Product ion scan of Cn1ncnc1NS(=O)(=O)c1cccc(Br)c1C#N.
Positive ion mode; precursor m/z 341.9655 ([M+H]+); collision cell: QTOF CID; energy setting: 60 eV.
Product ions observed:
70.0413 12 C2H4N3+
91.0301 5
97.0519 100 C3H5N4+
98.0593 21
115.0301 8
116.0371 7
121.0007 8
129.0462 9
143.0481 8
157.0632 6
172.0749 5
Ion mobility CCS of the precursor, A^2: 159.2
